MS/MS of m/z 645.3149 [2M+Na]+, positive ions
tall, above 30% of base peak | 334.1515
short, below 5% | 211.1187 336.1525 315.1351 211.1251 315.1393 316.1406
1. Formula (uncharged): C18H21N3O2
2. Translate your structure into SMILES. Cc1cc(CC(=O)N2CC3CCCN3Cc3ccccc32)no1
3. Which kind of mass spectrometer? Bruker timsTOF Pro 2
4. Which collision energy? 20/40/60 eV combined
5. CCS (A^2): 259.5
